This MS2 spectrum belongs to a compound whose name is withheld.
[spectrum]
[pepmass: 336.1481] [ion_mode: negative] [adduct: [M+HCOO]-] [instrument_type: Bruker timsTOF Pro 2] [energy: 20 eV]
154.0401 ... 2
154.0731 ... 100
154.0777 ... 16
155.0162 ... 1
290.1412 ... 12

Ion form [M+HCOO]-; neutral M computed as 336.1481 - 44.9982 = 291.1499.
formula_candidates=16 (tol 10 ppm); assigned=C14H18FN5O; error=+1.2 ppm; rdbe=8
Observed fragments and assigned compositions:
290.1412 C14H17FN5O-, loss of formic acid from the adduct (CH2O2)
154.0731 C5H8N5O-, loss of C10H11FO2
Fragment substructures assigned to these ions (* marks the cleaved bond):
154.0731 *NC(=O)NCc1ncnn1C
Conclusion: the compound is c1cc(F)cc(C)c1CCNC(=O)NCc1ncnn1C, formula C14H18FN5O.
